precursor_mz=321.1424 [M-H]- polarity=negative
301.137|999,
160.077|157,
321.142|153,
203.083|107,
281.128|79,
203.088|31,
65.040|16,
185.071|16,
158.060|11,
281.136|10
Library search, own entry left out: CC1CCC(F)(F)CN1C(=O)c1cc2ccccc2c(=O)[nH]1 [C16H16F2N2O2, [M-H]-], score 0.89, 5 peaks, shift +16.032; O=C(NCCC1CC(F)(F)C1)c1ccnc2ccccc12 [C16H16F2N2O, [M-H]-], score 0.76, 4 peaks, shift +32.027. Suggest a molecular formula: C17H20F2N2O2. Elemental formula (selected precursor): C17H19F2N2O2-. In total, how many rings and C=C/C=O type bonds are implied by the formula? 8. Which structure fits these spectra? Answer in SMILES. CN1C(=O)CCc2cc(C(=O)NCC3CCCC3(F)F)ccc21. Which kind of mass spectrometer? Bruker timsTOF Pro 2. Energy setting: stepped 20/40/60 eV. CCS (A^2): 181.4.
